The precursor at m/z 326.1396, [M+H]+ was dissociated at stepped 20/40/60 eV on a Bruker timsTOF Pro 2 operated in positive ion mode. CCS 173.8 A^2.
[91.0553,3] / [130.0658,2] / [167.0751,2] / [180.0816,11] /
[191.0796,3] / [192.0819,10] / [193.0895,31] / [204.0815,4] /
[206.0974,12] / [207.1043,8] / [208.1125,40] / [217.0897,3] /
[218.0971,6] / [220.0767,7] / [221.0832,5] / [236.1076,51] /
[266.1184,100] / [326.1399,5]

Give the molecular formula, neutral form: C19H19NO4. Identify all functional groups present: ester, amide, methoxy, benzene ring. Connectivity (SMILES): COCC(=O)OCC(=O)N1c2ccccc2CCc2ccccc21.
